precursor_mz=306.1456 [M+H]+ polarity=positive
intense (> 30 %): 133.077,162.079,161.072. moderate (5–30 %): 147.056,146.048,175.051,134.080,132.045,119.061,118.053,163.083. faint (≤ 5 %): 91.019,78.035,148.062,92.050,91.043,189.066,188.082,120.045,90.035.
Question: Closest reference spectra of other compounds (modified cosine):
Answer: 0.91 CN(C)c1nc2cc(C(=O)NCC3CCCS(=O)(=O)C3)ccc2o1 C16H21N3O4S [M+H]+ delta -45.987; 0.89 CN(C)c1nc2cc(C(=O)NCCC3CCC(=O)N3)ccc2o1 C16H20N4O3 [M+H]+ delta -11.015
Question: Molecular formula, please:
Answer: C15H19N3O4
Question: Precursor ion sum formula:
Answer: C15H20N3O4+
Question: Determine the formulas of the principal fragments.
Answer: 162.079 C9H10N2O+, 161.072 C9H9N2O+, 133.077 C8H9N2+
Question: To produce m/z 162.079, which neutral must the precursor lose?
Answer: C6H10NO3
Question: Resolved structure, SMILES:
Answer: COC(=O)CCCNC(=O)c1ccc2oc(N(C)C)nc2c1
Question: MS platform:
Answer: Bruker timsTOF Pro 2
Question: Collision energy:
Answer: 60 eV
Question: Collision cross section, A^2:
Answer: 177.7
